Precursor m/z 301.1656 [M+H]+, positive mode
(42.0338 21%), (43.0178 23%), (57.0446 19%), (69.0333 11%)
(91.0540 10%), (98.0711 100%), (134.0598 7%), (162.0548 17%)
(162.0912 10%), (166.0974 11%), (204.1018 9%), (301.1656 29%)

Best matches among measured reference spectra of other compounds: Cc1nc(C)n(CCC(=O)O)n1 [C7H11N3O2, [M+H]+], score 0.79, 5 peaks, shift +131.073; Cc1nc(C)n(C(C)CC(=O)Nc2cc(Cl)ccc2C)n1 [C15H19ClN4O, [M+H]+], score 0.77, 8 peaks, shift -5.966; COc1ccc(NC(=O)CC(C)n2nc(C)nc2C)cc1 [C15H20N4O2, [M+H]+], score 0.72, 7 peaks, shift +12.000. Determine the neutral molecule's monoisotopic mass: 300.1586. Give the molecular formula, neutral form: C16H20N4O2. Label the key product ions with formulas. 98.0711 C4H8N3+; 43.0178 C2H3O+; 42.0338 C2H4N+. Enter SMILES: CC(=O)c1cccc(NC(=O)CC(C)n2nc(C)nc2C)c1. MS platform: Orbitrap ID-X, MSn scans merged into one pseudo-MS2. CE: stepped or merged NCE 20/30/40/60.
